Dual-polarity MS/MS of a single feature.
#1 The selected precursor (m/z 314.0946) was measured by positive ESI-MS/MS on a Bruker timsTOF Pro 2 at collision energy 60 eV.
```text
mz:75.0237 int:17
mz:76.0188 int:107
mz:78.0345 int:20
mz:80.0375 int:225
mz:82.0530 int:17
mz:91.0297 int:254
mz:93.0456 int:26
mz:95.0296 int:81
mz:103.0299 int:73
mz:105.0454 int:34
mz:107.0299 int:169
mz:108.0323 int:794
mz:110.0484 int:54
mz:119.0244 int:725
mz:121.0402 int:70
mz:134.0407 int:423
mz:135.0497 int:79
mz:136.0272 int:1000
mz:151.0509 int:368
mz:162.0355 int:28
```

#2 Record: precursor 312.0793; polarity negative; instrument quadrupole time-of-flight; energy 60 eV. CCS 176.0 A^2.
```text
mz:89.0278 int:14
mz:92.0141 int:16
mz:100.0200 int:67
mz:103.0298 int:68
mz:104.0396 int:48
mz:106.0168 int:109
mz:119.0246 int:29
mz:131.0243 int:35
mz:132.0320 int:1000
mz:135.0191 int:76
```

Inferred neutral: 313.0873 from 314.0946 as [M+H]+, 313.0866 from 312.0793 as [M-H]-
1. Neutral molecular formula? C16H12FN3O3
2. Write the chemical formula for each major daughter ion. from the [M-H]- precursor, 135.0191 C6H3N2O2-; 132.0320 C7H4N2O-; 131.0243 C7H3N2O-; 106.0168 C5H2N2O-; 103.0298 C6H3N2-
3. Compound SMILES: COc1ccc(NC(=O)c2cc(-c3cccc(F)c3)no2)cn1
